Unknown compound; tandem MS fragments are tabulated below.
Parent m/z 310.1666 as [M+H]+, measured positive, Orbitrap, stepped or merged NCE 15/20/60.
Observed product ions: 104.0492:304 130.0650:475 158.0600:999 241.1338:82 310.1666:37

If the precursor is [M+H]+, then M = 310.1666 - 1.0073 = 309.1593 Da.
5 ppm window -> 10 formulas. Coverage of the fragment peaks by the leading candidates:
C9H21ClFN9 +0.2 ppm, 58%
C17H19N5O +1.2 ppm, 100%
C14H20FN5O2 -2.5 ppm, 100%
C15H24N3O2P -4.2 ppm, 96%
Equal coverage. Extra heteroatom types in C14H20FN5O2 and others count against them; C17H19N5O stands (+1.2 ppm, RDBE 11).
Assigned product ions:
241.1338 C15H17N2O+, loss of C2H3N3
158.0600 C10H8NO+, loss of C7H12N4
130.0650 C9H8N+, loss of C8H12N4O
ID: c1ccc(-c2ncc(CN3CCCC(n4cncn4)C3)o2)cc1  FORMULA: C17H19N5O
